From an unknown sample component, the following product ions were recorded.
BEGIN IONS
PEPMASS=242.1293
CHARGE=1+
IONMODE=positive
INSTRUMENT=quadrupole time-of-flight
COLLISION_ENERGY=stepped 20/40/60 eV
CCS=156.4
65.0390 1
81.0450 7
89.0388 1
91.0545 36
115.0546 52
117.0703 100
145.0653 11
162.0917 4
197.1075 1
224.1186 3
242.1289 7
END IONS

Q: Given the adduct [M+H]+, what is the neutral mass? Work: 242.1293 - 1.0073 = 241.1220 Da.
10 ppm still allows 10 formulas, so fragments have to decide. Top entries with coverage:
C14H15N3O +2.1 ppm, 100%
C11H16FN3O2 -2.6 ppm, 70%
C7H12FN9 +8.5 ppm, 91%
In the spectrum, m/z 145.0653 is attributed to C10H9O+ from C14H15N3O, which C7H12FN9 cannot reproduce.
In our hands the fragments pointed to C14H15N3O: +2.1 ppm, RDBE 9.
Peak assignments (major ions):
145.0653 C10H9O+, loss of C4H7N3
117.0703 C9H9+, loss of C5H7N3O
115.0546 C9H7+, loss of C5H9N3O
91.0545 C7H7+, loss of C7H9N3O
81.0450 C4H5N2+, loss of C10H11NO
The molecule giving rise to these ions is O=C(NCc1cc[nH]n1)C1(c2ccccc2)CC1 (C14H15N3O).
